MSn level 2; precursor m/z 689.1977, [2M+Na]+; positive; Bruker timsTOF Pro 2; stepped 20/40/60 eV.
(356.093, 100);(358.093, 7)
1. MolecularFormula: C17H19NO4S
2. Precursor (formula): C34H38N2NaO8S2+
